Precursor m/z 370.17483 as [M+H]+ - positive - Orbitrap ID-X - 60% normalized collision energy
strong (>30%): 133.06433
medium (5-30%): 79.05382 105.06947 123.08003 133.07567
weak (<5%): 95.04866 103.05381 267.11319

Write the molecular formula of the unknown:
C20H23N3O4
Output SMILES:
Cc1ccc(C(=O)Nc2cc(C(=O)N3CCOCC3)cn(C)c2=O)cc1C
